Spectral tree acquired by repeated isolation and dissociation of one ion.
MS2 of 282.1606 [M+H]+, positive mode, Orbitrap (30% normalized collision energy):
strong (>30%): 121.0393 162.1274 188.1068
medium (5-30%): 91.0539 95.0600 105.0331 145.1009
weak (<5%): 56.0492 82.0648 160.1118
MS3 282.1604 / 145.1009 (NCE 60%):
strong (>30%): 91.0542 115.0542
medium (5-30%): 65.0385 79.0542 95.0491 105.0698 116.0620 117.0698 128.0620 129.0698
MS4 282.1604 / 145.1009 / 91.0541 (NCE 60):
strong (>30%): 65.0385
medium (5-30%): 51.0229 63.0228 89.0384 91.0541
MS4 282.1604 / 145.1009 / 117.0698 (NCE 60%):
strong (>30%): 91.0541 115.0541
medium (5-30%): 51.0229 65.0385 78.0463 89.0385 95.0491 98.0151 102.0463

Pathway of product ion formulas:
C17H20N3O+, minus C6H7N3O gives C11H13+, minus C4H6 gives C7H7+
C17H20N3O+, minus C6H7N3O gives C11H13+, minus C2H4 gives C9H9+
1. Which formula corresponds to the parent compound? C17H19N3O
2. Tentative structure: O=C(Nc1ccncc1)N1CCCCC1c1ccccc1
